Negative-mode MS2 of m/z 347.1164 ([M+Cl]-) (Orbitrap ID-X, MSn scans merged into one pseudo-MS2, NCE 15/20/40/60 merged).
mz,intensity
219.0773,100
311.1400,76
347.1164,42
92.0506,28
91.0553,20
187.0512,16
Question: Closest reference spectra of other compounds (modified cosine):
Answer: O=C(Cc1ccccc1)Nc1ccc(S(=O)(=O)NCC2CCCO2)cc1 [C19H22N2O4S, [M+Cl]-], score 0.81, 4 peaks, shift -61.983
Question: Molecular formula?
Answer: C18H20N2O3
Question: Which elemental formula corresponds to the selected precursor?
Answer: C18H20ClN2O3-
Question: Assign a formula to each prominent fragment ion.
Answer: 311.1400 C18H19N2O3-; 219.0773 C11H11N2O3-; 92.0506 C6H6N-
Question: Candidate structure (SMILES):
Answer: COCCNC(=O)c1cccc(NC(=O)Cc2ccccc2)c1
